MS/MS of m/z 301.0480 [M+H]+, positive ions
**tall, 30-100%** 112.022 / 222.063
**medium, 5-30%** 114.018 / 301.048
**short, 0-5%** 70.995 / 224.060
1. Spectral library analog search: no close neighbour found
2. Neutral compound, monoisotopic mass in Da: 300.0402
3. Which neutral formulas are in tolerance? C12H13FN2O2S2 (+1.6 ppm), C9H12ClF3N4S (-5.4 ppm), C13H14FO3PS (+7.3 ppm), C5H13F4N4O2PS (-8.6 ppm); 70 CHNOPSFCl formulas within 10 ppm
4. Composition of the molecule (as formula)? C12H13FN2O2S2
5. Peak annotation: 222.063 C11H11FN2S+, 112.022 C5H6NS+
6. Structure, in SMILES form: Cc1nc(CN(c2ccc(F)cc2)S(C)(=O)=O)cs1
7. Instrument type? Bruker timsTOF Pro 2
8. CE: 20 eV
9. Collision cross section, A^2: 161.8
